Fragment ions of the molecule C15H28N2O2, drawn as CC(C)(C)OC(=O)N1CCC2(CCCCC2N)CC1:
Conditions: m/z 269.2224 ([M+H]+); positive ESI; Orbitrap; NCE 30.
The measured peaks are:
tall, above 30% of base peak	196.1332
medium, 5-30%	57.0695; 152.1431; 213.1601
short, below 5%	44.0493; 70.0646; 109.1010; 135.1166
